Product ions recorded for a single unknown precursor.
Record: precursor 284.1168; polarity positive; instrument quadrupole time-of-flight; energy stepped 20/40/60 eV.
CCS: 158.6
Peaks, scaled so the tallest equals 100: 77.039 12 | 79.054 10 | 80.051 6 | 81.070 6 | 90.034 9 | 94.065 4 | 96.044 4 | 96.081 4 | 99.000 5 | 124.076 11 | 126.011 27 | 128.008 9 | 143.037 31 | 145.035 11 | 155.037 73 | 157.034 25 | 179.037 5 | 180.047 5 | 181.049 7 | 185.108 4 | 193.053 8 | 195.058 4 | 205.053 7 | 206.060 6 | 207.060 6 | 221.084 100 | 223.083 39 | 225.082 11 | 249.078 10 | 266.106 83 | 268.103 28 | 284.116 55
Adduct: [M+H]+
Formula: C13H18ClN3O2
Smiles: Cc1ccnc(N2CCCC(O)(CC(N)=O)C2)c1Cl
